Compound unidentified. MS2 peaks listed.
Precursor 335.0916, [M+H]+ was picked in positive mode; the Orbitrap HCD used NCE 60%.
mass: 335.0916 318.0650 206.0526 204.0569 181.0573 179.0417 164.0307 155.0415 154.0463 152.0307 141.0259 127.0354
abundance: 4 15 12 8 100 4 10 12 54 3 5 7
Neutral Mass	334.0842
Fragments	318.0650 C16H8F4N3+; 206.0526 C10H6F2N3+
Formula	C16H10F4N4
Rdbe	12
Smiles	Fc1cc(F)cc(Nc2ccnc(Nc3cc(F)cc(F)c3)n2)c1
Name	N-[2-(3,5-difluoroanilino)-4-pyrimidinyl]-N-(3,5-difluorophenyl)amine
